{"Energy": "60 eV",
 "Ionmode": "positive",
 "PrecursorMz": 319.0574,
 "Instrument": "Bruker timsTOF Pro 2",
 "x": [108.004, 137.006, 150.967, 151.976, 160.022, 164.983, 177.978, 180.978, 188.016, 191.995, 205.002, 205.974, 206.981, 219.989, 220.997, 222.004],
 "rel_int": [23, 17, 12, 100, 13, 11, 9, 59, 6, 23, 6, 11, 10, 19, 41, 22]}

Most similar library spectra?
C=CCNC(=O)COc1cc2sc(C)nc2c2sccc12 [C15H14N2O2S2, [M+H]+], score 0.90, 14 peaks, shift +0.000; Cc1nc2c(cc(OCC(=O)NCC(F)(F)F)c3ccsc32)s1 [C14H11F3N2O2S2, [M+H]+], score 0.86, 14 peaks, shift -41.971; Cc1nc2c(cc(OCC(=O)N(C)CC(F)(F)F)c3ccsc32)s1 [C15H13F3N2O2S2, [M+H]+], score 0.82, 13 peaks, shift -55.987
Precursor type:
[M+H]+
Molecule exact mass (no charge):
318.0497
MolecularFormula:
C15H14N2O2S2
Parent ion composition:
C15H15N2O2S2+
Fragment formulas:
222.004 C10H8NOS2+, 220.997 C10H7NOS2+, 191.995 C9H6NS2+
What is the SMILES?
Cc1nc2c(cc(OCC(=O)NC3CC3)c3ccsc32)s1
